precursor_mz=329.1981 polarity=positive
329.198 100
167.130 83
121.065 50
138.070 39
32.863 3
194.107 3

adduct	[M+H]+
neutral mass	328.1899
formula	C18H24N4O2
fragments	167.130 C8H15N4+; 121.065 C8H9O+
diagnostic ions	121.065 = methoxybenzyl
smiles	COc1ccc(CCC(=O)N2CCN(c3cnn(C)c3)CC2)cc1
instrument	Bruker timsTOF Pro 2
collision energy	20 eV
ccs	171.8
